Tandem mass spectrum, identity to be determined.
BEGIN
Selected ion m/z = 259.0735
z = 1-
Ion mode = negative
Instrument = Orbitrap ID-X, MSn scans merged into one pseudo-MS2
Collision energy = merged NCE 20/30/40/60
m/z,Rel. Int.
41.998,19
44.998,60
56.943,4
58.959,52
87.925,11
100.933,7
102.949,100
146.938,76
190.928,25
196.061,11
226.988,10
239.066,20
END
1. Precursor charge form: [M-H]-
2. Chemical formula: C10H13FN2O5
3. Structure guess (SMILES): CC1(F)C(O)C(CO)OC1n1ccc(=O)[nH]c1=O
